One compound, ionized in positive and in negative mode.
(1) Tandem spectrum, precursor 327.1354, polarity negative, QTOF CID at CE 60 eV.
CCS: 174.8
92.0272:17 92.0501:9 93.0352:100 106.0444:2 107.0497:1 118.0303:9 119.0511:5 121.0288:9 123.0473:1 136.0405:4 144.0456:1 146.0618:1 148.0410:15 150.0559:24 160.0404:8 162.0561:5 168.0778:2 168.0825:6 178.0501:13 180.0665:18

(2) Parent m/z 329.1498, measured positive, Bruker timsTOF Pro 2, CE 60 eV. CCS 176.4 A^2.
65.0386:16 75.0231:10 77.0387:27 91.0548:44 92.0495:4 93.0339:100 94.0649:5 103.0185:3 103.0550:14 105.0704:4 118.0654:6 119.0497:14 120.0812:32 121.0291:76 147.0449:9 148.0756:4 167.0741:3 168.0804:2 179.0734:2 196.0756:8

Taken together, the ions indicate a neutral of 328.1427 from 327.1354 as [M-H]-, 328.1425 from 329.1498 as [M+H]+.
1. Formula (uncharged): C18H20N2O4
2. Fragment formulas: from the [M-H]- precursor, 180.0665 C9H10NO3-, 150.0559 C8H8NO2-, 148.0410 C8H6NO2-, 93.0352 C6H5O-, 92.0272 C6H4O-
3. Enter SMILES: CC(Oc1cccc(C(=O)NCCO)c1)C(=O)Nc1ccccc1
4. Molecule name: N-(2-hydroxyethyl)-3-[1-(phenylcarbamoyl)ethoxy]benzamide
